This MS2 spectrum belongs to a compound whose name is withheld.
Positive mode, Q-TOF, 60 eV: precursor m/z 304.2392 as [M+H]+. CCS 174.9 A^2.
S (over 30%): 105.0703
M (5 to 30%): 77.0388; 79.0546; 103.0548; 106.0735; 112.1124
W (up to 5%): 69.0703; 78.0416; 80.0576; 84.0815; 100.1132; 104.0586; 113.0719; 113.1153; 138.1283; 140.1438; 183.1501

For [M+H]+ the neutral molecule weighs 304.2392 - 1.0073 = 303.2319.
Neutral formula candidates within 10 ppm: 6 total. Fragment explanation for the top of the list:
C15H30FN3O2 -0.9 ppm, 15%
C18H29N3O +2.8 ppm, 90%
C11H26FN9 +7.9 ppm, 22%
C15H33N3OS -8.3 ppm, 15%
The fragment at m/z 183.1501 argues against C11H26FN9, since only C18H29N3O gives a fit, namely C10H19N2O+.
Most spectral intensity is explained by C18H29N3O; it sits at +2.8 ppm with RDBE 6.
Peak-by-peak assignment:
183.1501 C10H19N2O+, loss of C8H11N
112.1124 C7H14N+, loss of C11H16N2O
105.0703 C8H9+, loss of C10H21N3O
103.0548 C8H7+, loss of C10H23N3O
79.0546 C6H7+, loss of C12H23N3O
77.0388 C6H5+, loss of C12H25N3O; phenyl
All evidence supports C18H29N3O with the connectivity Cc1cccc(CNC(=O)NCCCN2CCCC(C)C2)c1.
